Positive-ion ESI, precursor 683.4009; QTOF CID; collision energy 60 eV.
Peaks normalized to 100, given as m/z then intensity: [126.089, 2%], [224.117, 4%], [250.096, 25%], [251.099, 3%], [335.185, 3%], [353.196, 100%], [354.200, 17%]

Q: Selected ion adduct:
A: [2M+Na]+
Q: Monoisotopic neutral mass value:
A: 330.2056
Q: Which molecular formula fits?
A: C18H26N4O2
Q: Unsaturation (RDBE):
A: 8
Q: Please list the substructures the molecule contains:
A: alcohol, aniline nitrogen, nitrile, urea, benzene ring, piperidine
Q: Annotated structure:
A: CC(C)C(CO)NC(=O)NC1CCCN(c2ccccc2C#N)C1
